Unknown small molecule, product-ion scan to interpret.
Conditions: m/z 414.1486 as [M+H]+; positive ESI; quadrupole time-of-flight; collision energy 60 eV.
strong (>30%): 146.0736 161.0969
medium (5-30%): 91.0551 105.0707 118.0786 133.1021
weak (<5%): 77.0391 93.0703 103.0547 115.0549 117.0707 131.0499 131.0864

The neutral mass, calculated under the [M+H]+ assumption, is 414.1486 - 1.0073 = 413.1413 Da.
Taking C21H23N3O4S from the 159 candidates at 10 ppm (+1.0 ppm error, RDBE 12).
What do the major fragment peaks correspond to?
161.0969 C11H13O+, loss of C10H11N3O3S
133.1021 C10H13+, loss of C11H11N3O4S
131.0864 C10H11+, loss of C11H13N3O4S
118.0786 C9H10+, loss of C12H14N3O4S
117.0707 C9H9+, loss of C12H15N3O4S
91.0551 C7H7+, loss of C14H17N3O4S
Pieces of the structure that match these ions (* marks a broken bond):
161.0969 *C(=O)c1ccc(C(C)(C)C)cc1
133.1021 *c1ccc(C(C)(C)C)cc1
131.0864 *c1ccc(C(C)(C)C)cc1
91.0551 *c1ccc(C)cc1
Conclusion: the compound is Cc1ccc(S(=O)(=O)n2nc(OC(=O)c3ccc(C(C)(C)C)cc3)cc2N)cc1, formula C21H23N3O4S.
